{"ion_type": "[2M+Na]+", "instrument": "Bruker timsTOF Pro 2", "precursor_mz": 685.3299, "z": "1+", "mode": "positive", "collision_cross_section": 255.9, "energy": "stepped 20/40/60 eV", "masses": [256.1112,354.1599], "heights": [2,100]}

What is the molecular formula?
C18H22FN3O2
Which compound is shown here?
N-[2-(5-ethyl-1,2,4-oxadiazol-3-yl)propan-2-yl]-2-(4-fluorophenyl)cyclobutane-1-carboxamide
Compound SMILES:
CCc1nc(C(C)(C)NC(=O)C2CCC2c2ccc(F)cc2)no1
